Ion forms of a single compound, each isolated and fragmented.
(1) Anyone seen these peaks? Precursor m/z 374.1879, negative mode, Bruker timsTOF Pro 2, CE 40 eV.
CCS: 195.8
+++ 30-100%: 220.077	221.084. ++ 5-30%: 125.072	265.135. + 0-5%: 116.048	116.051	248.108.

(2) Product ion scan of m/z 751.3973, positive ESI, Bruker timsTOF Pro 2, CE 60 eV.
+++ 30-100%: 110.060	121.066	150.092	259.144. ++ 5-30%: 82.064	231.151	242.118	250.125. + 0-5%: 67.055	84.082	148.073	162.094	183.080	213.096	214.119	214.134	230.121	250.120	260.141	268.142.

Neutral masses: 375.1952 from 374.1879 as [M-H]-; 375.1950 from 751.3973 as [2M+H]+.
What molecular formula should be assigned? C23H25N3O2
Major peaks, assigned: from the [M-H]- precursor, 265.135 C17H17N2O-, 221.084 C15H11NO-, 220.077 C15H10NO-, 125.072 C6H9N2O-
SMILES: COc1ccc(C(CNC(=O)C23CC(CN2)C3)c2c[nH]c3ccccc23)cc1
